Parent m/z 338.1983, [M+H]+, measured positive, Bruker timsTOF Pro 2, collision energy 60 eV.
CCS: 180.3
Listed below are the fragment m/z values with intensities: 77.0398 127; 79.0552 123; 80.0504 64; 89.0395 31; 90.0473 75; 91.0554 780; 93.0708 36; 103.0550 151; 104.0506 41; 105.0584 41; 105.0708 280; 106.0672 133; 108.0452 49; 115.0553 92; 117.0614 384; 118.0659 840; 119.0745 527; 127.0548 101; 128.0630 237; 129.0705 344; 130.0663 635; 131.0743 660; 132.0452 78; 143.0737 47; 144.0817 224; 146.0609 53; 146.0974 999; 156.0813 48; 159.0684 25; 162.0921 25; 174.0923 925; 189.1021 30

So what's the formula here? C19H23N5O. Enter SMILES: O=C1CCCN1c1cccc(CNc2cc(NCC3CC3)ncn2)c1. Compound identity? 1-{3-[({6-[(cyclopropylmethyl)amino]pyrimidin-4-yl}amino)methyl]phenyl}pyrrolidin-2-one.
